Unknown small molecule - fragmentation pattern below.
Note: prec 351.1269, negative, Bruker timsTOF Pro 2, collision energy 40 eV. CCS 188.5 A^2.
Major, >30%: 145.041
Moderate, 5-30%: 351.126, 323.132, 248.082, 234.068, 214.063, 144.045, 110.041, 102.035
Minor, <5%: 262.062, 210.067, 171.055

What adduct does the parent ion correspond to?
[M-H]-
Elemental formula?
C19H17FN4O2
Can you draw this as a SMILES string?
O=C(c1nc2ccccc2c(=O)[nH]1)N1CCN(c2ccccc2F)CC1
